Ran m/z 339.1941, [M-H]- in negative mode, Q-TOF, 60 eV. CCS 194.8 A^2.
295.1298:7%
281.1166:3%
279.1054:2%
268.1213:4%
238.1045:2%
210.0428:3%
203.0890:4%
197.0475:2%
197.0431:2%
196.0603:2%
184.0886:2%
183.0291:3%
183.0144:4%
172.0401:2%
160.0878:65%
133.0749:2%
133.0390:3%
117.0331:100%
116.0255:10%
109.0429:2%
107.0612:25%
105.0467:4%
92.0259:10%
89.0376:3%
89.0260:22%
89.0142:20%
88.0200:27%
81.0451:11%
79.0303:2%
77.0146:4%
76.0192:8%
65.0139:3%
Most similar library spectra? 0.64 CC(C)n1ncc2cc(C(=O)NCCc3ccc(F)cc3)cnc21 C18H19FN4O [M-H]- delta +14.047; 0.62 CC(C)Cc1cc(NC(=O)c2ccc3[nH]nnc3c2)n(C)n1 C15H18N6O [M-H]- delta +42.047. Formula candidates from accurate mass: C18H24N6O (+0.6 ppm), C16H33ClO5 (-0.8 ppm), C11H29N6O4P (+7.6 ppm); 34 CHNOPSFCl formulas within 10 ppm. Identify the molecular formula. C18H24N6O. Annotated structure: CC(C)C(NC(=O)c1cnc2c(cnn2C(C)C)c1)c1cnn(C)c1.
